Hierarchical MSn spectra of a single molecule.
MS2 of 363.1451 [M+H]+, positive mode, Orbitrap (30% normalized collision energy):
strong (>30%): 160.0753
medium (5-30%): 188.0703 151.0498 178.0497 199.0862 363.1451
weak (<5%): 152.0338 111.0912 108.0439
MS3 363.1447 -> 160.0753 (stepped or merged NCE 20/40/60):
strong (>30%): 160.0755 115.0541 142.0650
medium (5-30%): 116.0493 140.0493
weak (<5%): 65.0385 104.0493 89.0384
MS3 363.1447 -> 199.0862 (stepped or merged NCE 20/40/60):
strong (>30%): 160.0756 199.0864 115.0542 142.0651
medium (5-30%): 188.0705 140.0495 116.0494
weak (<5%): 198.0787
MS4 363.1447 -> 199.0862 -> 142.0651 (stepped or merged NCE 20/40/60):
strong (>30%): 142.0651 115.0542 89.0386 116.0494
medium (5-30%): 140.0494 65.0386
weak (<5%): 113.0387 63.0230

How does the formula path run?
C20H19N4O3+ -(C8H8N2O2)-> C12H11N2O+ -(C2H3NO)-> C10H8N+
Composition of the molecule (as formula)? C20H18N4O3. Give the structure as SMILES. Cc1cc2ccccc2nc1C(=O)N1CC2CC1C2c1ocnc1C(N)=O.
